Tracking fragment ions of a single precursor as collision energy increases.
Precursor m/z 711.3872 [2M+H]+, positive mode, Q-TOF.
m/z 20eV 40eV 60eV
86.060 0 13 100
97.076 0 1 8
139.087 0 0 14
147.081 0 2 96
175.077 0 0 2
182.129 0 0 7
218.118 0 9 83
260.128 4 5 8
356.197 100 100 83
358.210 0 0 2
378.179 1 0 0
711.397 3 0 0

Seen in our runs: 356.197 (C20H26N3O3+) tops the low-energy scan, 86.060 (C4H8NO+) tops the high-energy scan.
{"formula": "C20H25N3O3", "smiles": "COc1ccc2c(c1)C(C(=O)N1CCOCC1c1c(C)n[nH]c1C)CC2"}
